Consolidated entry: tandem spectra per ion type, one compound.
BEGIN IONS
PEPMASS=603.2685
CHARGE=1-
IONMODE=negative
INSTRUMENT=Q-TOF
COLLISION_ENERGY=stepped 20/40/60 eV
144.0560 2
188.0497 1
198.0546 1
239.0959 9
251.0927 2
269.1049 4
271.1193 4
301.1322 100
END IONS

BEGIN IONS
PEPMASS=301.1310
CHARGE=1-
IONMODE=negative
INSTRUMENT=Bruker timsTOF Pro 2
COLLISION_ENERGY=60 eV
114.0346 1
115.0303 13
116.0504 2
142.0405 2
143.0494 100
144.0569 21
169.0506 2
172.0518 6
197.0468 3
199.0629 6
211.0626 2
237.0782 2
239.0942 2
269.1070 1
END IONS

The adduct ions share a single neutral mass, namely 302.1379 from 603.2685 as [2M-H]-; 302.1383 from 301.1310 as [M-H]-.
{"formula": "C15H18N4O3", "fragments": "from the [2M-H]- precursor, 301.1322 C15H17N4O3-, 269.1049 C14H13N4O2-, 239.0959 C13H11N4O-", "smiles": "COC1CC(CO)N(C(=O)c2cccc(-c3ncn[nH]3)c2)C1"}
